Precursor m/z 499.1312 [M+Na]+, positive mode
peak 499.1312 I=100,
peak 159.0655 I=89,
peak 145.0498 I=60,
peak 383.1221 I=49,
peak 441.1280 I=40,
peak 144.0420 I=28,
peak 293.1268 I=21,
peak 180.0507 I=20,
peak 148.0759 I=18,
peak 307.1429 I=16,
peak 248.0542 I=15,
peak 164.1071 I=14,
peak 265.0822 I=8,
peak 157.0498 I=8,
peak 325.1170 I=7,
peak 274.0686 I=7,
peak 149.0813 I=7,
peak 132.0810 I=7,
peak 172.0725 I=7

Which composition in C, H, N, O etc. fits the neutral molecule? C22H24N2O10. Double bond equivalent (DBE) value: 12. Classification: Carboxylic acids and derivatives / Tetracarboxylic acids and derivatives. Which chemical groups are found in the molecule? carboxylic acid, aniline nitrogen, benzene ring. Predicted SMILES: O=C(O)CN(CC(=O)O)c1ccccc1OCCOc1ccccc1N(CC(=O)O)CC(=O)O. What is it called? BAPTA. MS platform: Orbitrap ID-X, MSn scans merged into one pseudo-MS2. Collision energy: NCE 20/40/45/60 merged.
